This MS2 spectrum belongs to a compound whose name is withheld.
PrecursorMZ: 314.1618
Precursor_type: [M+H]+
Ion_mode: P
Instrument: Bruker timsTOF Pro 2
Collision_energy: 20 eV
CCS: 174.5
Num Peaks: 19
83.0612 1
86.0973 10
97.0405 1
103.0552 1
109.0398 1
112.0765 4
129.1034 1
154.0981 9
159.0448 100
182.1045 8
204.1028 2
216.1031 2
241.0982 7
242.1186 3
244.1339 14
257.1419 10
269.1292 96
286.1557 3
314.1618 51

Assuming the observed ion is [M+H]+, M is 314.1618 - 1.0073 = 313.1545 Da.
Mass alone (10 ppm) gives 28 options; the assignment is C16H19N5O2, error +2.1 ppm, RDBE 10.
Subformula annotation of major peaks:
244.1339 C15H18NO2+, loss of CH2N4
242.1186 C15H16NO2+, loss of CH4N4
182.1045 C7H12N5O+, loss of C9H8O
159.0448 C10H7O2+, loss of C6H13N5
112.0765 C6H10NO+, loss of C10H10N4O
86.0973 C5H12N+, loss of C11H8N4O2
Structural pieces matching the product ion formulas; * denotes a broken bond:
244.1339 *C(C)CN(CC)C(=O)c1cc2cccc(C)c2o1
242.1186 *C(C)CN(CC)C(=O)c1cc2cccc(C)c2o1
182.1045 *C(=O)N(CC)CC(C)c1nn[nH]n1
159.0448 *C(=O)c1cc2cccc(C)c2o1
Verdict: CCN(CC(C)c1nn[nH]n1)C(=O)c1cc2cccc(C)c2o1 (formula C16H19N5O2).
